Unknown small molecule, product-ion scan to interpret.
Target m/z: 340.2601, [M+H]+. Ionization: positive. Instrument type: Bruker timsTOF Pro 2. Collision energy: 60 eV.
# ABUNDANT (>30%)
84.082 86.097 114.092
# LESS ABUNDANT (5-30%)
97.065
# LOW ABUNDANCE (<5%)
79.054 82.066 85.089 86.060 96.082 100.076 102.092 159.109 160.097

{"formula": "C18H33N3O3", "smiles": "CCN1CCOC(C(=O)NCC2(N3CCCCC3)CCOCC2)C1"}
